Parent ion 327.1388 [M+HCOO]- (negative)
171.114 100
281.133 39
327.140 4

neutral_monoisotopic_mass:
282.1402
State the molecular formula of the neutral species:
C14H22N2O2S
What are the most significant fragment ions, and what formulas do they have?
281.133 C14H21N2O2S-; 171.114 C8H15N2O2-
Functional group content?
alcohol, urea, thiophene
Proposed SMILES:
O=C(NCCc1cccs1)NC1CCCCC1CO
Instrument:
Bruker timsTOF Pro 2
Collision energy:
20 eV
CCS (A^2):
192.7
